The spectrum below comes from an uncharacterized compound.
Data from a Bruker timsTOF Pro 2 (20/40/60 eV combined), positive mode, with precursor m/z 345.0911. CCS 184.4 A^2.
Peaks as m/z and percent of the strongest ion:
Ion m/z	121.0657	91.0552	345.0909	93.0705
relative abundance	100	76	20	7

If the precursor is [M+H]+, then M = 345.0911 - 1.0073 = 344.0838 Da.
Of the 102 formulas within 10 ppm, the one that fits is C17H16N2O4S (+2.2 ppm, RDBE 11).
Observed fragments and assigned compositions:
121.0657 C8H9O+, loss of C9H8N2O3S
93.0705 C7H9+, loss of C10H8N2O4S
91.0552 C7H7+, loss of C10H10N2O4S; benzyl/tropylium
Structural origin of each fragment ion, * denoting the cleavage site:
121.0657 *Cc1ccccc1OC
93.0705 *Cc1ccccc1*
91.0552 *Cc1ccccc1*
In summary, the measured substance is COc1ccccc1Cc1nc(-c2ccc(S(C)(=O)=O)cc2)no1, of composition C17H16N2O4S.
